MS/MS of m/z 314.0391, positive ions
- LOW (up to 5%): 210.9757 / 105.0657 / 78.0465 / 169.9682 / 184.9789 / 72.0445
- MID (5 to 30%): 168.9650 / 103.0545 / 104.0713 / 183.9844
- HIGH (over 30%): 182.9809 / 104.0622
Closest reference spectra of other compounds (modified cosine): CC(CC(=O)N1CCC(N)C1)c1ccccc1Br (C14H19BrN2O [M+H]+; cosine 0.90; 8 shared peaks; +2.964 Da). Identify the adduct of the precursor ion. [M+H]+. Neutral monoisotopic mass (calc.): 313.0314. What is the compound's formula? C13H16BrNO3. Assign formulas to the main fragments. 210.9757 C9H8BrO+, 182.9809 C8H8Br+, 168.9650 C7H6Br+, 104.0713 C4H10NO2+, 104.0622 C8H8+, 103.0545 C8H7+. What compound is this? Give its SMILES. COC(=O)CCNC(=O)CCc1ccccc1Br. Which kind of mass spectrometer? Bruker timsTOF Pro 2. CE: 40 eV. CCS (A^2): 155.8.
